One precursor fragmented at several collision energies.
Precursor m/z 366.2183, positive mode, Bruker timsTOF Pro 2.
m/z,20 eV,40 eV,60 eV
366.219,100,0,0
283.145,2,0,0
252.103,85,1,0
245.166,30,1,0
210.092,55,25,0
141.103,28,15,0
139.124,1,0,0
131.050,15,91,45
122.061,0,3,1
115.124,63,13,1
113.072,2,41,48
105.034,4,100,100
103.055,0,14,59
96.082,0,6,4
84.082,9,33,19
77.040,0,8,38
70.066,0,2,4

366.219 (C22H28N3O2+) rules the low-energy spectrum, and 105.034 (C7H5O+) rules the high-energy one.
adduct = [M+H]+
fragments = 252.103 C16H14NO2+, 245.166 C15H21N2O+, 210.092 C14H12NO+, 141.103 C7H13N2O+, 131.050 C9H7O+, 115.124 C6H15N2+, 113.072 C5H9N2O+, 105.034 C7H5O+
formula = C22H27N3O2
smiles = CNC1CCN(C(=O)CC(NC(=O)c2ccccc2)c2ccccc2)CC1
